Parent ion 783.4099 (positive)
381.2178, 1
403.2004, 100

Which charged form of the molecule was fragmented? [2M+Na]+. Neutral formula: C23H28N2O3. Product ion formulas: 403.2004 C23H28N2NaO3+. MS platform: Bruker timsTOF Pro 2. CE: 20/40/60 eV combined. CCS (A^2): 274.4.
